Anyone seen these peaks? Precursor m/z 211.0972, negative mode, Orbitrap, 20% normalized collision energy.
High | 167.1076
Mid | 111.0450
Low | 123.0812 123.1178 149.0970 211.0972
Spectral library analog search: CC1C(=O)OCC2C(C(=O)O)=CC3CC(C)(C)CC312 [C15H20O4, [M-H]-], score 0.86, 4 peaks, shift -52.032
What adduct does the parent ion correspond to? [M-H]-
Candidate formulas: C9H18F2OS (-0.8 ppm), C11H16O4 (-1.8 ppm), C5H17N4O3P (+3.1 ppm), C12H17FS (+4.6 ppm); 5 CHNOPSFCl formulas within 5 ppm
Empirical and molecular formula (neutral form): C11H16O4
Interpreted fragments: 167.1076 C10H15O2-, 149.0970 C10H13O-, 111.0450 C6H7O2-
Class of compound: Fatty acids and conjugates
Translate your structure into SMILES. CC(=CC(=O)O)C=C(C)CC(C)C(=O)O
